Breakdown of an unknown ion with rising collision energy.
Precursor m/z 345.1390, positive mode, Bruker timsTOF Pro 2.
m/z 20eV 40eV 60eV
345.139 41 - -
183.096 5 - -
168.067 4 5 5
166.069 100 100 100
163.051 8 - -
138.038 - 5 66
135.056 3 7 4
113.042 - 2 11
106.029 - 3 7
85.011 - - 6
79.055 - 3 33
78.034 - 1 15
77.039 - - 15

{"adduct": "[M+H]+", "fragments": "166.069 C9H12NS+, 138.038 C7H8NS+, 78.034 C5H4N+", "formula": "C17H20N4O2S", "smiles": "c12nc(C(C)NC(=O)CNC(=O)c3ccccn3)sc1CCCC2"}
